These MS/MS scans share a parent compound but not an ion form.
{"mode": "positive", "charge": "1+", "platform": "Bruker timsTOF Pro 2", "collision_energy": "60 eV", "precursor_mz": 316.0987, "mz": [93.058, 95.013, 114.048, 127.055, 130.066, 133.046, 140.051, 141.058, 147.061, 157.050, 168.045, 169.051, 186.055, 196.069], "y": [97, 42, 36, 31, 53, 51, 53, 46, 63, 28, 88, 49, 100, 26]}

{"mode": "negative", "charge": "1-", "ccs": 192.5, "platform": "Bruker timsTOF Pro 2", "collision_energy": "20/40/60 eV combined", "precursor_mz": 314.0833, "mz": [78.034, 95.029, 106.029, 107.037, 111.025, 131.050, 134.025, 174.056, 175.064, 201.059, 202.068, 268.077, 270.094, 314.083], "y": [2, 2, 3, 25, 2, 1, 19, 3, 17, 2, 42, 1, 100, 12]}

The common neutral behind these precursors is 315.0914 from 316.0987 as [M+H]+; 315.0906 from 314.0833 as [M-H]-.
FORMULA: C17H14FNO4
FRAGMENTS: from the [M+H]+ precursor, 186.055 C11H8NO2+; 95.013 C5H3O2+
SMILES: O=C(O)C1(C(=O)Nc2ccc(Oc3cccc(F)c3)cc2)CC1
